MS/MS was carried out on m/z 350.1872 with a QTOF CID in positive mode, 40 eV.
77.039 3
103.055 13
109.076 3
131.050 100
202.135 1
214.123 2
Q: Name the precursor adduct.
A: [M+H]+
Q: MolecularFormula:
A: C21H23N3O2
Q: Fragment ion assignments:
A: 131.050 C9H7O+; 103.055 C8H7+
Q: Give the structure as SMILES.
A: n1cc(C)ccc1NC(=O)C1CCCN(C(=O)c2ccc(C=C)cc2)C1
